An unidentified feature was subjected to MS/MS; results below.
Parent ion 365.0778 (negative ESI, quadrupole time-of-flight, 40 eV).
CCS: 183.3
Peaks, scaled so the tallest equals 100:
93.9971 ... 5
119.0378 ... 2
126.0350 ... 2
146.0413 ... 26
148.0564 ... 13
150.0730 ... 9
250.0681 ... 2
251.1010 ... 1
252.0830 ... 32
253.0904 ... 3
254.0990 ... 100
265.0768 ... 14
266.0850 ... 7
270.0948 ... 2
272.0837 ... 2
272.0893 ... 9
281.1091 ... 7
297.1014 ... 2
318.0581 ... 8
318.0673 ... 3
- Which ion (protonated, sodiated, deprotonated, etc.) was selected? [M-H]-
- Write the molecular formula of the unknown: C17H16F2N2O3S
- Candidate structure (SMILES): CNS(=O)(=O)c1cc(C(=O)N2CCCc3cc(F)ccc32)ccc1F
- Which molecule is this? 2-fluoro-5-(6-fluoro-1,2,3,4-tetrahydroquinoline-1-carbonyl)-N-methylbenzene-1-sulfonamide
